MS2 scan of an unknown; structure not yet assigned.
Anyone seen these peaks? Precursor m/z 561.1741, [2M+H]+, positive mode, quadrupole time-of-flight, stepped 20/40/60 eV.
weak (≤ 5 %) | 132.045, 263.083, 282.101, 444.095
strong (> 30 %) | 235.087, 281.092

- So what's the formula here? C16H12N2O3
- Functional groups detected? carboxylic acid, amide, nitrile, benzene ring
- Tentative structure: N#Cc1cccc(C(=O)Nc2cccc(CC(=O)O)c2)c1
- Compound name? 2-[3-(3-cyanobenzamido)phenyl]acetic acid
